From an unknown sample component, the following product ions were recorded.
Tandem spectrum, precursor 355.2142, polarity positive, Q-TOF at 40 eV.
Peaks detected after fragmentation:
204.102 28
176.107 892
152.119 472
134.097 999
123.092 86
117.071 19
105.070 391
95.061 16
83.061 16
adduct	[M+H]+
formula	C20H26N4O2
smiles	CC(=O)N(CCc1ccccc1)CC(=O)N1CCC(c2nccn2C)C1
name	N-{2-[3-(1-methyl-1H-imidazol-2-yl)pyrrolidin-1-yl]-2-oxoethyl}-N-(2-phenylethyl)acetamide
